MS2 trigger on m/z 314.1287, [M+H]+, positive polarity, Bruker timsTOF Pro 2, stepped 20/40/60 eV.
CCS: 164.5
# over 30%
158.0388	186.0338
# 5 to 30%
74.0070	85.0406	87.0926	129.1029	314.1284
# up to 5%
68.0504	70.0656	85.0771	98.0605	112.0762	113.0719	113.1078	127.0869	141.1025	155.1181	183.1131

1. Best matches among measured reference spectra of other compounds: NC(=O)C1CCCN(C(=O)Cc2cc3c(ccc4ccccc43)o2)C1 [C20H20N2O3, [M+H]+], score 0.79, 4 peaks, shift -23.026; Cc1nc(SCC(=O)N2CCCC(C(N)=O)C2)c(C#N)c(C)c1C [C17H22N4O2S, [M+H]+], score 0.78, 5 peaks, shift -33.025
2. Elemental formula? C12H19N5O3S
3. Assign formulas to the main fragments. 186.0338 C6H8N3O2S+; 158.0388 C5H8N3OS+; 155.1181 C8H15N2O+; 141.1025 C7H13N2O+; 129.1029 C6H13N2O+; 87.0926 C4H11N2+; 85.0771 C4H9N2+; 74.0070 C2H4NS+
4. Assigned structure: CC(=O)N1CCN(C(=O)C(C)Sc2n[nH]c(=O)n2C)CC1
